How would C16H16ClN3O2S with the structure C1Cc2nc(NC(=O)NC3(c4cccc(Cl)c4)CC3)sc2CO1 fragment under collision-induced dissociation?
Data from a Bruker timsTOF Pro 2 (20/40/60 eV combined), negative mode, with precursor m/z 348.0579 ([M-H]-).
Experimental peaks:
83.992 153 C3H2NS-
125.018 999 C5H5N2S-
150.999 37
155.028 442 C6H7N2OS-
318.047 256 C15H13ClN3OS-
348.058 139 C16H15ClN3O2S-
CCS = 188.6
